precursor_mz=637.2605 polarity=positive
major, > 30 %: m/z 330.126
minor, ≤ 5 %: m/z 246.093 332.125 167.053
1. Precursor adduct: [2M+Na]+
2. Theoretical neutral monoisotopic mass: 307.1354
3. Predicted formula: C15H21N3O2S
4. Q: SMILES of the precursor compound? CCCc1cc(C(=O)NC(C)(C)c2noc(C)n2)sc1C
5. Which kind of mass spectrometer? Bruker timsTOF Pro 2
6. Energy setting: 40 eV
7. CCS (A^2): 252.7
